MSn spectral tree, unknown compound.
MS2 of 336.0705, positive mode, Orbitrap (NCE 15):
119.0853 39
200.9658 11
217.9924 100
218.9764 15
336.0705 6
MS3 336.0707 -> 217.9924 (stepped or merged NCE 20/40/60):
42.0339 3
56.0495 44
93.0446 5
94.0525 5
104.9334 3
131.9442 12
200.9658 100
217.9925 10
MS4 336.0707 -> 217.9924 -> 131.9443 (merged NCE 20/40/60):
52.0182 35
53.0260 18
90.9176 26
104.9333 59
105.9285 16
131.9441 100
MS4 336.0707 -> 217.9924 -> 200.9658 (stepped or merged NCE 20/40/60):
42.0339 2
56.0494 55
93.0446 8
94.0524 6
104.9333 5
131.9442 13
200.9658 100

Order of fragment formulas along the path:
C15H19BrN3O+ -(C9H10)-> C6H9BrN3O+ -(H3N)-> C6H6BrN2O+
1. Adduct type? [M+H]+
2. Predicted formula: C15H18BrN3O
3. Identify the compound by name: 4-bromo-1,5-dimethyl-N-[1-(4-methylphenyl)ethyl]-1H-pyrazole-3-carboxamide
4. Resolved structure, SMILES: Cc1ccc(C(C)NC(=O)c2nn(C)c(C)c2Br)cc1
